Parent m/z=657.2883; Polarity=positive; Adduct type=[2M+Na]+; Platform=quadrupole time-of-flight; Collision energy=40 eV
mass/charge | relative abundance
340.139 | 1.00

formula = C15H19N5O3
fragments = 340.139 C15H19N5NaO3+
